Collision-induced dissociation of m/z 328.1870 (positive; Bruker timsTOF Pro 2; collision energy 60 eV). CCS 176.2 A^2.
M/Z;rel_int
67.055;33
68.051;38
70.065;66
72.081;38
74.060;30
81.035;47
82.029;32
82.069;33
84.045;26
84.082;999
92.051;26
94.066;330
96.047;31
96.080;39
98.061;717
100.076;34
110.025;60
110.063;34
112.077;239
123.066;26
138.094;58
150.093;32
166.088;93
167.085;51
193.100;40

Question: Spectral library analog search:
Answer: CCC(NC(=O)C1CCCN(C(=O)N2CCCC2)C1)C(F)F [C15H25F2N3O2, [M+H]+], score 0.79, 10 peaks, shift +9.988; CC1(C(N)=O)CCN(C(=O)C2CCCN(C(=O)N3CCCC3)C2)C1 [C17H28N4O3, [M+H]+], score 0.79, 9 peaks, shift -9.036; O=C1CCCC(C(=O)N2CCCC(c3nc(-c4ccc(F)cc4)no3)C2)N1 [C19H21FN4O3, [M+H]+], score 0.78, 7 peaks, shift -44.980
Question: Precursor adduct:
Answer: [M+H]+
Question: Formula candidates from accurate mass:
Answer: C14H31FNO2PS (0.0 ppm), C15H31ClFNOS (-0.5 ppm), C15H25N3O5 (+0.9 ppm), C18H30ClNS (+3.0 ppm), C11H21N9O3 (+9.1 ppm); 29 CHNOPSFCl formulas within 10 ppm
Question: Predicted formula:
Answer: C15H25N3O5
Question: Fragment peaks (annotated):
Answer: 98.061 C5H8NO+, 94.066 C6H8N+, 84.082 C5H10N+
Question: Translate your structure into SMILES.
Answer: CC(O)(CNC(=O)C1CCCN(C(=O)N2CCCC2)C1)C(=O)O
